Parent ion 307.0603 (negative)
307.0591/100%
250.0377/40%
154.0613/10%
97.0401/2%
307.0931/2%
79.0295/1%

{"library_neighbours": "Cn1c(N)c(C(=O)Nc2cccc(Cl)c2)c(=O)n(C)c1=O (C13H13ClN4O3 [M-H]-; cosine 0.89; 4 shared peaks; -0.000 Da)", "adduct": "[M-H]-", "formula": "C13H13ClN4O3", "smiles": "Cn1c(NC(=O)Nc2cccc(Cl)c2)cc(=O)n(C)c1=O", "instrument": "Orbitrap ID-X", "collision_energy": "NCE 20"}
